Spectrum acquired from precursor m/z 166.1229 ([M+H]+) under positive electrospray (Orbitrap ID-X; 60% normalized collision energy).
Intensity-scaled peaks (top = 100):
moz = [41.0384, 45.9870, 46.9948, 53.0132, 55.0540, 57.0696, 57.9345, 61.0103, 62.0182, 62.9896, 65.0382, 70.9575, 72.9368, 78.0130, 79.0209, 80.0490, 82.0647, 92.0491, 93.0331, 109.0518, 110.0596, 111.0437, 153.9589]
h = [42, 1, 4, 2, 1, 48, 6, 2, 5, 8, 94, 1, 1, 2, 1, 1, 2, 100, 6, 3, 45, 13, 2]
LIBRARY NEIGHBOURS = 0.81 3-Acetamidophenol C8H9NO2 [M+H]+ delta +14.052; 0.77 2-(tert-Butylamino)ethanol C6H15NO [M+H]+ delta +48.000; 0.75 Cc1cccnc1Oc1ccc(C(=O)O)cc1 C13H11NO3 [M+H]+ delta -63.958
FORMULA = C10H15NO
FRAGMENTS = 110.0596 C6H8NO+; 93.0331 C6H5O+; 92.0491 C6H6N+; 65.0382 C5H5+; 57.0696 C4H9+; 41.0384 C3H5+
CLASS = Benzenoids / Phenol ethers
SMILES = CC(C)COc1ccccc1N
NAME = 2-(2-methylpropoxy)aniline
